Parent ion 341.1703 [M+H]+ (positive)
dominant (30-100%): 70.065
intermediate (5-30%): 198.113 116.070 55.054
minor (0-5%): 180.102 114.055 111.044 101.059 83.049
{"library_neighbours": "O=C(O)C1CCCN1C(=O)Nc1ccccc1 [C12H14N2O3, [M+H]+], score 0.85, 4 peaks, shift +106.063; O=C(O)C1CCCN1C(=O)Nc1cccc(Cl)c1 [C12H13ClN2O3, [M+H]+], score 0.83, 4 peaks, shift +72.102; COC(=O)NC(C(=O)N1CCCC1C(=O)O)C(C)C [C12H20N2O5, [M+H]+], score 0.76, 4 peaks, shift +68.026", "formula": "C16H24N2O6", "precursor_ion": "C16H25N2O6+", "rdbe": "6", "smiles": "O=C(O)C1CCCN1C(=O)CCCCC(=O)N1CCCC1C(=O)O", "name": "Miridesap", "instrument": "Orbitrap ID-X", "collision_energy": "NCE 60%"}
